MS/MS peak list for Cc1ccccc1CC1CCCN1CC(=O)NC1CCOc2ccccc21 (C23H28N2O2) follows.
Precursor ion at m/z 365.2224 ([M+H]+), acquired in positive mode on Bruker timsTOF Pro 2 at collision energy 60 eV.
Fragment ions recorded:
188.1445/3 C13H18N+
133.0659/32 C9H9O+
115.0554/2 C9H7+
105.0708/100 C8H9+
103.0552/12 C8H7+
91.0548/3 C7H7+
79.0547/14 C6H7+
77.0390/11 C6H5+
CCS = 190.2
